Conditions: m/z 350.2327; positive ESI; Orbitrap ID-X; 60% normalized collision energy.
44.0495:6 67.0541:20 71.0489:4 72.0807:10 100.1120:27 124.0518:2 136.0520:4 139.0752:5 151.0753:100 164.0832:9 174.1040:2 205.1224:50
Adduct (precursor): [M+H]+
MONOISOTOPIC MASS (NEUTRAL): 349.2253
Determine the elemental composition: C20H31NO4
Give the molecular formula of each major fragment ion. 205.1224 C13H17O2+; 151.0753 C9H11O2+; 100.1120 C6H14N+
Please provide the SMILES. CCN(CC)CCOC(=O)C1(c2ccc(OC)c(OC)c2)CCCC1
